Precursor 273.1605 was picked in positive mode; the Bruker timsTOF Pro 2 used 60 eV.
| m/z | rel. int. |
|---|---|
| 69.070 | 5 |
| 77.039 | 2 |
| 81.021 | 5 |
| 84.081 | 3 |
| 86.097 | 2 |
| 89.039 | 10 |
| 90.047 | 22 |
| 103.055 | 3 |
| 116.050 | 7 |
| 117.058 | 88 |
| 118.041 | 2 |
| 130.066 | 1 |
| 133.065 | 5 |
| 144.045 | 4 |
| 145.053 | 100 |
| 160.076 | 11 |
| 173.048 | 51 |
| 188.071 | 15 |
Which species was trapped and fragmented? [M+H]+. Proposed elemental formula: C16H20N2O2. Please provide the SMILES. COc1ccc2[nH]c(C)c(C(=O)N3CCCCC3)c2c1.
